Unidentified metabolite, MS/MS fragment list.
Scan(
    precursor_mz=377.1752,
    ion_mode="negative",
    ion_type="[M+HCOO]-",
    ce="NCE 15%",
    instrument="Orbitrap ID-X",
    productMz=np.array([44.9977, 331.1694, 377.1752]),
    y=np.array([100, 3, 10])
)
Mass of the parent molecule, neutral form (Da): 332.1770
What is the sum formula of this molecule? C15H28N2O4S
Unsaturation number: 3
SMILES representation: CS(=O)(=O)C1CCCN(C(=O)NCCC2CCOCC2)CC1
